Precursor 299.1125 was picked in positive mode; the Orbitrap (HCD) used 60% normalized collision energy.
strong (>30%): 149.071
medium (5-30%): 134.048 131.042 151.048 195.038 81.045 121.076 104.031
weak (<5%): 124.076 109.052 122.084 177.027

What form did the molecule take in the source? [M+H]+
What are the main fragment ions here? 151.048 C5H6F3N2+, 149.071 C8H9N2O+, 134.048 C7H6N2O+, 131.042 C5H5F2N2+, 81.045 C4H5N2+
Which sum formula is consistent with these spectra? C13H13F3N4O
Substructures: amide, pyridine, pyrazole, trifluoromethyl
Resolved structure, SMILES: CCc1ccncc1NC(=O)c1ccn(CC(F)(F)F)n1
